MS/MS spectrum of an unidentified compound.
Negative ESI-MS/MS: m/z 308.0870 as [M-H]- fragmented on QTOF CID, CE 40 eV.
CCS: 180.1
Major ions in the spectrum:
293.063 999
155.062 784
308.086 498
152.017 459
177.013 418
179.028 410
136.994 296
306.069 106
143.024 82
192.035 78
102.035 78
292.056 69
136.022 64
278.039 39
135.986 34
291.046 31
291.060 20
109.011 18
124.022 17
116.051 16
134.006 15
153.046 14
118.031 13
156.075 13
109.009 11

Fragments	293.063 C16H11N3OS-, 292.056 C16H10N3OS-, 278.039 C15H8N3OS-, 192.035 C9H8N2OS-, 179.028 C8H7N2OS-, 177.013 C8H5N2OS-, 135.986 C6H2NOS-
Formula	C17H15N3OS
Groups	benzene ring, indole, thiophene, pyrimidine
Smiles	CCc1cc2c(=O)[nH]c(Cc3c[nH]c4ccccc34)nc2s1
